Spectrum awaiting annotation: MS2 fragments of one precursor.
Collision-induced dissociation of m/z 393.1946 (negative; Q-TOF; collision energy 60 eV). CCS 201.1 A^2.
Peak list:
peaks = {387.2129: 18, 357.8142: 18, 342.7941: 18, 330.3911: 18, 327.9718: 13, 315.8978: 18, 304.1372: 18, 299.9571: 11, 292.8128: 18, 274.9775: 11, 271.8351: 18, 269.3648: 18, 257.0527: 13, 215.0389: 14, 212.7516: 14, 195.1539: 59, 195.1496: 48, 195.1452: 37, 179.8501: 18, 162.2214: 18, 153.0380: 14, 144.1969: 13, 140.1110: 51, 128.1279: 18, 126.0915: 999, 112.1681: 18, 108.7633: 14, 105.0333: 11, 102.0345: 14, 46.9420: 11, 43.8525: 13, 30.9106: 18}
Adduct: [M+HCOO]-
Neutral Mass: 348.1962
Precursor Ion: C19H26FN4O4-
Fragments: 195.1496 C11H19N2O-; 126.0915 C7H12NO-
Formula: C18H25FN4O2
Rdbe: 8
Groups: amide, urea, pyridine, piperazine, aryl fluoride
Smiles: O=C(NCc1ccc(F)cn1)N1CCN(C(=O)C2CCCCC2)CC1
Name: 4-cyclohexanecarbonyl-N-[(5-fluoropyridin-2-yl)methyl]piperazine-1-carboxamide
